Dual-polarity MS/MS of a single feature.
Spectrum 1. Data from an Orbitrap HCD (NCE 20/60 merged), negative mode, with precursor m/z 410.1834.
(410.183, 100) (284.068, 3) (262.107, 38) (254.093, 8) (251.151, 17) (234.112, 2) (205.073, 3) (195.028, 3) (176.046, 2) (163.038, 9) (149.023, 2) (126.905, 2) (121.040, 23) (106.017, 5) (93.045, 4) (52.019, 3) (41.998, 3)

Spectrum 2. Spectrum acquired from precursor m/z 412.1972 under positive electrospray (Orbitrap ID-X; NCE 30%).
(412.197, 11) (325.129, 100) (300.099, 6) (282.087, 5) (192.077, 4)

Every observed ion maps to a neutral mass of 411.1907 from 410.1834 as [M-H]-; 411.1899 from 412.1972 as [M+H]+.
{"formula": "C21H25N5O4", "fragments": "from the [M-H]- precursor, 254.093 C14H12N3O2-, 205.073 C9H9N4O2-, 163.038 C7H5N3O2-, 93.045 C5H5N2-, 52.019 C3H2N-", "smiles": "Cc1ccc(-n2c(=O)[nH]c3c(C(=O)NCCN4CCOCC4)cn(C)c3c2=O)cc1"}
